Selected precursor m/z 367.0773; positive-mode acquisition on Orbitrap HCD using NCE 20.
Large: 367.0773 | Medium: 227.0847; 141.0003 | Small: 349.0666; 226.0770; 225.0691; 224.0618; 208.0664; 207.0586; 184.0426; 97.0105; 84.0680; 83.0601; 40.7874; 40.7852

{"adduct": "[M+H]+", "formula": "C16H18N2O4S2", "rdbe": "9", "smiles": "O=C(O)c1sccc1CN1CCN(S(=O)(=O)c2ccccc2)CC1"}
